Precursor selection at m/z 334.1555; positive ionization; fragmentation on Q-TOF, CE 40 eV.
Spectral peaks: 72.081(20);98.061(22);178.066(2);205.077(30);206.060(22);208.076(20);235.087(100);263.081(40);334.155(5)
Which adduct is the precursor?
[M+H]+
Neutral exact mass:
333.1477
Q: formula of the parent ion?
C20H20N3O2+
Can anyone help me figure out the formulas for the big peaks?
263.081 C16H11N2O2+; 235.087 C15H11N2O+; 206.060 C14H8NO+; 205.077 C14H9N2+; 98.061 C5H8NO+
What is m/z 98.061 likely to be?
C5H8NO+
What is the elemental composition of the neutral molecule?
C20H19N3O2
How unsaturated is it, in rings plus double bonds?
13
Resolved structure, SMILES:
O=C(Cc1nc2ccc(-c3ccccc3)cc2c(=O)[nH]1)N1CCCC1
